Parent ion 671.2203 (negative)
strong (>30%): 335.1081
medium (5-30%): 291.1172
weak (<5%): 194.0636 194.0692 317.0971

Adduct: [2M-H]-
Formula: C16H20N2O4S
Fragments: 291.1172 C15H19N2O2S-
Rdbe: 8
Name: 2-[2-(oxolan-2-yl)-1,3-thiazole-4-carbonyl]-octahydrocyclopenta[c]pyrrole-1-carboxylic acid
Smiles: O=C(O)C1C2CCCC2CN1C(=O)c1csc(C2CCCO2)n1
Instrument: Bruker timsTOF Pro 2
Collision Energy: 40 eV
Ccs: 244.9
